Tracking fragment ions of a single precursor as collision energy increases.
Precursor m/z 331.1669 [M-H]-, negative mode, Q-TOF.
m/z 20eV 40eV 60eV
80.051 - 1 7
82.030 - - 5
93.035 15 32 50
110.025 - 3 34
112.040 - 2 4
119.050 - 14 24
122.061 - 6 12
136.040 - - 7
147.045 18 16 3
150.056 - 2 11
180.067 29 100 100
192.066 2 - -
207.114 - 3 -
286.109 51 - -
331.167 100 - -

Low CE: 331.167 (C18H23N2O4-) most intense. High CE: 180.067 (C9H10NO3-) most intense.
What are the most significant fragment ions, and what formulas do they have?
286.109 C16H16NO4-; 180.067 C9H10NO3-; 150.056 C8H8NO2-; 147.045 C9H7O2-; 122.061 C7H8NO-; 119.050 C8H7O-; 110.025 C5H4NO2-; 93.035 C6H5O-
Formula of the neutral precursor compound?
C18H24N2O4
Molecular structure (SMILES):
CN(C)C(=O)C1CC2OCCC2N1C(=O)CCc1ccccc1O
